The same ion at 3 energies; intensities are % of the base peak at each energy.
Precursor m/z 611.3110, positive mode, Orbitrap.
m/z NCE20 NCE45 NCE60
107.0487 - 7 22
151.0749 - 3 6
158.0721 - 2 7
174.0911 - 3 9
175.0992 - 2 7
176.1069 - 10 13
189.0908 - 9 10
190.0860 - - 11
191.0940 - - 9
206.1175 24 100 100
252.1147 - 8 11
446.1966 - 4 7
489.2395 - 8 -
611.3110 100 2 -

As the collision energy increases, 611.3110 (C37H43N2O6+) gives way to 206.1175 (C12H16NO2+) as the dominant ion.
Which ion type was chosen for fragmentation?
[M+H]+
Peak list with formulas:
252.1147 C17H16O2+, 206.1175 C12H16NO2+, 190.0860 C11H12NO2+, 189.0908 C12H13O2+, 176.1069 C11H14NO+, 107.0487 C7H7O+
Best-fit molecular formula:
C37H42N2O6
Inferred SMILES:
COc1cc2c(cc1OC)C(Cc1ccc(O)c(Oc3cc4c(cc3OC)CCN(C)C4Cc3ccc(O)cc3)c1)N(C)CC2
So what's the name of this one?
Liensinine
